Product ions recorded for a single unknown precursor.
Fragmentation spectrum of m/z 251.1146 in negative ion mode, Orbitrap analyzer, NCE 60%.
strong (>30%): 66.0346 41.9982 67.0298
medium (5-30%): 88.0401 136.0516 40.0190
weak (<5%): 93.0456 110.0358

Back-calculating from [M-H]-, 251.1146 + 1.0073 yields a neutral mass of 252.1219 Da.
5 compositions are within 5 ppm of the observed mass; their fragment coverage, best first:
C11H16N4O3 -1.4 ppm, 100%
C6H17ClN8O +1.9 ppm, 91%
C9H18F2N4S -0.6 ppm, 64%
C11H24O2S2 +0.4 ppm, 0%
C10H20O7 +3.9 ppm, 0%
m/z 88.0401 cannot arise from C6H17ClN8O, but from C11H16N4O3 it is readily C3H6NO2-.
The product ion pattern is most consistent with C11H16N4O3 (mass error -1.4 ppm, RDBE 6).
Top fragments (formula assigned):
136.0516 C6H6N3O-, loss of C5H9NO2
93.0456 C5H5N2-, loss of C6H10N2O3
88.0401 C3H6NO2-, loss of C8H9N3O
67.0298 C3H3N2-, loss of C8H12N2O3
66.0346 C4H4N-, loss of C7H11N3O3
41.9982 CNO-, loss of C10H15N3O2; cyanate
40.0190 C2H2N-, loss of C9H13N3O3
Substructure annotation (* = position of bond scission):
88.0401 *N(*)C(=O)COC
67.0298 *c1ccn[nH]1
Structure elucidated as N1(C(=O)COC)CCN(C(=O)c2ccn[nH]2)CC1; its formula is C11H16N4O3.
